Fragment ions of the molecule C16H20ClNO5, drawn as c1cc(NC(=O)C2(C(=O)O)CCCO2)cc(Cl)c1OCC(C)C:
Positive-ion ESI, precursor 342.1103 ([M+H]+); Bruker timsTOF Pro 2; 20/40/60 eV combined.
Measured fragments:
**DOMINANT, >30%** 97.029 115.040 142.006 222.032 240.043 278.095 296.105 342.111
**INTERMEDIATE, 5-30%** 69.034 176.072 186.056 212.048
